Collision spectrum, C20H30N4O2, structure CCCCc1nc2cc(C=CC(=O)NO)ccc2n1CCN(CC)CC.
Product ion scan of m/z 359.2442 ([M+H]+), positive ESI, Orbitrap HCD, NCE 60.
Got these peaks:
44.0493[24%]
72.0804[42%]
100.1116[100%]
